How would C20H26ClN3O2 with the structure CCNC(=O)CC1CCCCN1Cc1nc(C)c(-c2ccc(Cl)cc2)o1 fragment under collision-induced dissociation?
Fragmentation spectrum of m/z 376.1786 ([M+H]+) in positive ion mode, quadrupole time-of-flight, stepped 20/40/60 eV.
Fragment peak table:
STRONG [>30%]:
289.111 / 137.016 / 206.037
MEDIUM [5-30%]:
376.180 / 183.150 / 102.047
WEAK [<5%]:
101.039
Ion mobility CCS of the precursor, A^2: 196.7
